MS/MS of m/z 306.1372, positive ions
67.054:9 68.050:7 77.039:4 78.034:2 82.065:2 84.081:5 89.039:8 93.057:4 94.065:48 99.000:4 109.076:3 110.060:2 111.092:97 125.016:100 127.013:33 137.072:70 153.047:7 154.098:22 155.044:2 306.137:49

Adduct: [M+H]+
Formula: C16H20ClN3O
Fragments: 154.098 C7H12N3O+, 137.072 C7H9N2O+, 125.016 C7H6Cl+, 111.092 C6H11N2+, 94.065 C6H8N+
Diagnostic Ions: 125.016 = chlorobenzyl; 84.081 = tetrahydropyridinium (piperidine type); 77.039 = phenyl
Smiles: CC(Cc1ccccc1Cl)NC(=O)N1CCC(C#N)CC1
Name: N-[1-(2-chlorophenyl)propan-2-yl]-4-cyanopiperidine-1-carboxamide
Instrument: Bruker timsTOF Pro 2
Collision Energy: stepped 20/40/60 eV
Ccs: 169.9
